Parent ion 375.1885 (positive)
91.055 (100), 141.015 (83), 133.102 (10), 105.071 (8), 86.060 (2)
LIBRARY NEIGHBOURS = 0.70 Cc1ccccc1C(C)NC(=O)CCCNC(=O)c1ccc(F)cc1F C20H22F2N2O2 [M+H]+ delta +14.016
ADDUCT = [M+H]+
CANDIDATE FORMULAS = C21H24F2N2O2 (+1.7 ppm), C24H23FN2O (+4.8 ppm), C12H30N4O7S (-6.1 ppm), C13H25F3N4O5 (+9.4 ppm); 74 CHNOPSFCl formulas within 10 ppm
FORMULA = C21H24F2N2O2
DIAGNOSTIC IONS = 91.055 = benzyl/tropylium
SMILES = CC(C)C(NC(=O)CCCNC(=O)c1ccc(F)cc1F)c1ccccc1
NAME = 4-[(2,4-difluorophenyl)formamido]-N-(2-methyl-1-phenylpropyl)butanamide
INSTRUMENT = Bruker timsTOF Pro 2
COLLISION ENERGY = 40 eV
CCS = 194.3
